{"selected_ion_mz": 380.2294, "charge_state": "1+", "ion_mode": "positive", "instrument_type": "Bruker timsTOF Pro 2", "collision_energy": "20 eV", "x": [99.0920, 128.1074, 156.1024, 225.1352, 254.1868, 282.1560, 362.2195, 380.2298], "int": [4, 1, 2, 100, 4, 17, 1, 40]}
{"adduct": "[M+H]+", "formula": "C18H29N5O4", "precursor_ion": "C18H30N5O4+", "smiles": "Cc1cc(NC(=O)CN2CCN(C(=O)CNC(=O)CCC(C)C)CC2)no1"}
